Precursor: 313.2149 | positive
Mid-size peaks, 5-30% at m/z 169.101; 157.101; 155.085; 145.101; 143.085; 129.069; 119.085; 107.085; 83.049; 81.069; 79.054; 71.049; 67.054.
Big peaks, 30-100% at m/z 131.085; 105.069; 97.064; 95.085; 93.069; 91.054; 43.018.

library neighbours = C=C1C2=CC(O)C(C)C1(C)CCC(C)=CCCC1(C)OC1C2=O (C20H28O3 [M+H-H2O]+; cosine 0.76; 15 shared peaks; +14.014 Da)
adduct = [M+H]+
neutral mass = 312.2089
formula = C21H28O2
precursor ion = C21H29O2+
rdbe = 8
class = Pregnane steroids
groups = ketone, steroid-type tetracycle
smiles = CC(=O)C1CCC2C3C=CC4=CC(=O)CCC4(C)C3CCC12C
name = Pregna-4,6-diene-3,20-dione
instrument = Orbitrap ID-X
collision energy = NCE 60%
